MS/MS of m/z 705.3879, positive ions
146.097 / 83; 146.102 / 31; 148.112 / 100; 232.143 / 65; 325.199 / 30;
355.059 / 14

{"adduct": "[2M+H]+", "formula": "C20H24N4O2", "smiles": "CCn1cnc2c(c1=O)CCN(C1CCCN(c3ccccc3)C1=O)C2", "name": "3-{3-ethyl-4-oxo-3H,4H,5H,6H,7H,8H-pyrido[3,4-d]pyrimidin-7-yl}-1-phenylpiperidin-2-one", "instrument": "Bruker timsTOF Pro 2", "collision_energy": "60 eV", "ccs": "247.3"}
